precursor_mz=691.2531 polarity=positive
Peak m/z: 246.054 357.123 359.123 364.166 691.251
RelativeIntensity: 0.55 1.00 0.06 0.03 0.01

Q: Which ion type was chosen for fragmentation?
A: [2M+Na]+
Q: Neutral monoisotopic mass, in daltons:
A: 334.1329
Q: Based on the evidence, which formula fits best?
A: C17H19FN2O4
Q: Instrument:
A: Bruker timsTOF Pro 2
Q: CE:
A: 20/40/60 eV combined
Q: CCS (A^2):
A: 250.0
